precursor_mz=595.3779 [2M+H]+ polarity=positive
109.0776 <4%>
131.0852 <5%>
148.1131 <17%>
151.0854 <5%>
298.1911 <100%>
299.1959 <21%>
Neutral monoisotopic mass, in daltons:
297.1841
Which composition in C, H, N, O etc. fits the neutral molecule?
C18H23N3O
Report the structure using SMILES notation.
Cc1n[nH]c(C)c1CCC(=O)N1CCc2ccccc2C1C
Which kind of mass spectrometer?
Bruker timsTOF Pro 2
CE:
20/40/60 eV combined
CCS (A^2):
242.3
